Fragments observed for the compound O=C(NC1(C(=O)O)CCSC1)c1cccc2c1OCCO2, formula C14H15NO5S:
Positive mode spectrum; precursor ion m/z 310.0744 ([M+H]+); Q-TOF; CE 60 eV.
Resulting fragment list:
107.0135 100; 163.0396 55; 77.0392 20; 107.0499 15; 137.0241 10; 79.0552 9; 135.0447 9; 79.0189 5; 121.0294 5; 91.0184 4; 119.0135 3; 93.0341 2; 81.0341 2
